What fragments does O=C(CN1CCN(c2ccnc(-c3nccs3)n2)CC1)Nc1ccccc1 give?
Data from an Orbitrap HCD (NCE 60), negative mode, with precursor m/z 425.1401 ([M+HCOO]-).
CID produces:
over 30%: 177.0235 [C7H5N4S-], 92.0500 [C6H6N-]. 5 to 30%: 44.9978.
